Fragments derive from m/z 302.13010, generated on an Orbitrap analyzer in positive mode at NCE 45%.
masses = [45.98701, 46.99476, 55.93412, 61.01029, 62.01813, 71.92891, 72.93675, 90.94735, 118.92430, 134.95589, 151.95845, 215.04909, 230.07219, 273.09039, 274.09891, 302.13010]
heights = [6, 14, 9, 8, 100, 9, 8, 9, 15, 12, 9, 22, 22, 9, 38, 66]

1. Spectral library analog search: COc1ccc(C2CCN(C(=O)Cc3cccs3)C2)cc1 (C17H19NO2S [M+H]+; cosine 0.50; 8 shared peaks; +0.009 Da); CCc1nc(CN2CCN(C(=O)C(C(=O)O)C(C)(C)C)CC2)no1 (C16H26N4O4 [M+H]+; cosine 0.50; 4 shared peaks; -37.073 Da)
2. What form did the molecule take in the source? [M+H]+
3. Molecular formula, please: C16H16FN3O2
